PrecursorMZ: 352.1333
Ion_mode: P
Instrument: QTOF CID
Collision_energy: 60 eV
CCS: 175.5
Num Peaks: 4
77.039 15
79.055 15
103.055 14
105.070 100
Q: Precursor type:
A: [M+H]+
Q: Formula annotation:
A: C16H21N3O4S
Q: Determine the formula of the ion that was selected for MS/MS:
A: C16H22N3O4S+
Q: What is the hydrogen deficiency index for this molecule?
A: 8
Q: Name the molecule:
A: N-{[(2R,5S)-5-(3-methyl-1,2,4-oxadiazol-5-yl)oxolan-2-yl]methyl}-1-(3-methylphenyl)methanesulfonamide
Q: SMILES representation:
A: Cc1cccc(CS(=O)(=O)NCC2CCC(c3nc(C)no3)O2)c1
